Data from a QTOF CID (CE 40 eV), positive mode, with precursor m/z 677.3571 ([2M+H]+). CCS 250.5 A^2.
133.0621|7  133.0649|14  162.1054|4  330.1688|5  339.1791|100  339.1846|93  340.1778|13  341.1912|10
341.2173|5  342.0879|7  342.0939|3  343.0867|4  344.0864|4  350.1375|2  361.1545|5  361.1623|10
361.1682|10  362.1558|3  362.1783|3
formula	C19H22N4O2
fragments	133.0649 C9H9O+
groups	amide; benzene ring
smiles	O=C(NCc1nnc(C2CC2)n1C1CC1)C1OCCc2ccccc21
